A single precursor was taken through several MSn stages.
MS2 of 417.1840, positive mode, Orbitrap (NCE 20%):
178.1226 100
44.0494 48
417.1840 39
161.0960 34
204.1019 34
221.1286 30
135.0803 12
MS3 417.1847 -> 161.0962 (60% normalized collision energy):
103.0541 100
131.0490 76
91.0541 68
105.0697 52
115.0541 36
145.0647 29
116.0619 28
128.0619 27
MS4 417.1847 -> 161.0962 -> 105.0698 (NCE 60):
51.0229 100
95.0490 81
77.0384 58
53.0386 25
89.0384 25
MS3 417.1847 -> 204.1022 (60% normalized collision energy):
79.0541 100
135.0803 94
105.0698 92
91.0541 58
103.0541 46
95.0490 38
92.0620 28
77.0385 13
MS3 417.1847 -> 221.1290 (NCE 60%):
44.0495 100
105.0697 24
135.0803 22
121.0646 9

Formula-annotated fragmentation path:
C22H29N2O4S+ -(C11H16N2O3S)-> C11H13O+ -(C3H4O)-> C8H9+
C22H29N2O4S+ -(C10H15NO2S)-> C12H14NO2+
C22H29N2O4S+ -(C10H12O2S)-> C12H17N2O2+
Adduct	[M+H]+
Formula	C22H28N2O4S
Smiles	CCS(=O)(=O)c1ccc(C(C)NC(=O)N2CCCc3cc(OC)ccc3C2)cc1
